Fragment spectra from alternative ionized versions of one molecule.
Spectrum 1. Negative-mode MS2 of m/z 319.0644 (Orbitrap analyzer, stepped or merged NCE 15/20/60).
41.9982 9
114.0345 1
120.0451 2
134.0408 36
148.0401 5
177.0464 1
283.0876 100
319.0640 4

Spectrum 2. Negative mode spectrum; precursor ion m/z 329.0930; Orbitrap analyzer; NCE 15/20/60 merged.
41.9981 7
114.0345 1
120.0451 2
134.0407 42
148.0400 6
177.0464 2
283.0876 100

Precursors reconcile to 284.0950 from 319.0644 as [M+Cl]-, 284.0948 from 329.0930 as [M+HCOO]-.
1. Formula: C16H13FN2O2
2. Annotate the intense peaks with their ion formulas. from the [M+Cl]- precursor, 283.0876 C16H12FN2O2-; 148.0401 C8H6NO2-; 134.0408 C8H5FN-; 41.9982 CNO-
3. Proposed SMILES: O=C(NCc1cccc(O)c1)c1cc2cc(F)ccc2[nH]1
